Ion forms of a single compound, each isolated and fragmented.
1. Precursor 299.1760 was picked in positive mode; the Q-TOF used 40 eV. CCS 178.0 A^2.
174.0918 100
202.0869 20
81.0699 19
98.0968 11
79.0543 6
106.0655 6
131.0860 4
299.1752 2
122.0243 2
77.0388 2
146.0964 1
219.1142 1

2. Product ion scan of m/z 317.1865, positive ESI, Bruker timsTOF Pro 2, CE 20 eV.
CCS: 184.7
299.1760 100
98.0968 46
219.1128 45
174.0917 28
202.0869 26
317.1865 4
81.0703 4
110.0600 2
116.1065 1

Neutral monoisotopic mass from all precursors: 316.1793 from 299.1760 as [M+H-H2O]+; 316.1792 from 317.1865 as [M+H]+.
FORMULA	C18H24N2O3
FRAGMENTS	from the [M+H-H2O]+ precursor, 202.0869 C12H12NO2+; 174.0918 C11H12NO+; 98.0968 C6H12N+; 81.0699 C6H9+; 79.0543 C6H7+
SMILES	O=C(Cc1ccc(N2CCCC2=O)cc1)NC1CCC(O)CC1
NAME	N-(4-hydroxycyclohexyl)-2-[4-(2-oxopyrrolidin-1-yl)phenyl]acetamide
